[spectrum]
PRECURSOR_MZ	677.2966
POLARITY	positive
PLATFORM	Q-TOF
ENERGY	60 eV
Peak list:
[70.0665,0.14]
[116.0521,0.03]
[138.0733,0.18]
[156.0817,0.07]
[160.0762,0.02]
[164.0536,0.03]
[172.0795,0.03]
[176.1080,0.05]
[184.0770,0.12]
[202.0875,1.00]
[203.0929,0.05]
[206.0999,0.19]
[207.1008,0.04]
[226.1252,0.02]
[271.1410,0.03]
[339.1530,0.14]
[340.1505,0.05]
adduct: [2M+H]+
neutral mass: 338.1442
formula: C17H20F2N2O3
fragments: 206.0999 C9H14F2NO2+, 184.0770 C9H11FNO2+, 176.1080 C8H15FNO2+, 156.0817 C8H11FNO+, 138.0733 C5H10F2NO+, 116.0521 C5H7FNO+, 70.0665 C4H8N+
rdbe: 8
smiles: O=C1Cc2cc(CCCC(=O)N3CCC(OC(F)F)C3)ccc2N1
